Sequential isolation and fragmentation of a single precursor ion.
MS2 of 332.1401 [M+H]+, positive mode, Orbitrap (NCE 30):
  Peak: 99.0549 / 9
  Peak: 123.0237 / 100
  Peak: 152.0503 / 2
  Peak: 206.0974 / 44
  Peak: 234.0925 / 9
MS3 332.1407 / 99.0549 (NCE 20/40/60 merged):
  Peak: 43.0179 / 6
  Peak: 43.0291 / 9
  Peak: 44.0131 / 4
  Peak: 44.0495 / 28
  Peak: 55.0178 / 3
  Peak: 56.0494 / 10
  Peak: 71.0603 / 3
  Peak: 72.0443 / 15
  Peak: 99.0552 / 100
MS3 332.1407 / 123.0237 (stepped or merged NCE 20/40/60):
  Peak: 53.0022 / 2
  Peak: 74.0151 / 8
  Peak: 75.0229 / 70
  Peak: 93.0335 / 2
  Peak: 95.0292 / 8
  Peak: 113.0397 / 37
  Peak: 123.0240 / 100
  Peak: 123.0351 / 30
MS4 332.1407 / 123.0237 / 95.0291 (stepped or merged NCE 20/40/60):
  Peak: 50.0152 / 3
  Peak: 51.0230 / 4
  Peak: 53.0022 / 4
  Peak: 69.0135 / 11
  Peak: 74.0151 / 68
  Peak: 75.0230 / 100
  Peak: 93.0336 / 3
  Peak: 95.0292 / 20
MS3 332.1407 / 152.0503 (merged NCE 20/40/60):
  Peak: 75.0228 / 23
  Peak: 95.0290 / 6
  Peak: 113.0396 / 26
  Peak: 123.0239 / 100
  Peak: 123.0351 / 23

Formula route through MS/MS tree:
C17H19FN3O3+, minus C13H12FNO2 gives C4H7N2O+
C17H19FN3O3+, minus C10H15N3O2 gives C7H4FO+, minus CO gives C6H4F+
C17H19FN3O3+, minus C9H12N2O2 gives C8H7FNO+
{"formula": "C17H18FN3O3", "smiles": "c1(C(=O)N2CCC(C(=O)Nc3cc(C)on3)CC2)ccccc1F", "name": "1-(2-fluorobenzoyl)-N-(5-methyl-1,2-oxazol-3-yl)piperidine-4-carboxamide"}
